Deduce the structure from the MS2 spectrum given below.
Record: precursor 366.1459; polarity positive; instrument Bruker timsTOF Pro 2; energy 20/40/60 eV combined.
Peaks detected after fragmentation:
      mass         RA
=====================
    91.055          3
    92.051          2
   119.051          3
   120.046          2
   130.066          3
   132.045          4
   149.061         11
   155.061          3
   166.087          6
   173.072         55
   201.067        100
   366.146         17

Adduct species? [M+H]+. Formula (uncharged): C20H19N3O4. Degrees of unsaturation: 13. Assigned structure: O=C(CCc1nc2ccccc2c(=O)[nH]1)NCCc1ccc2c(c1)OCO2. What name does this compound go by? N-[2-(1,3-dioxaindan-5-yl)ethyl]-3-(4-oxo-3,4-dihydroquinazolin-2-yl)propanamide.
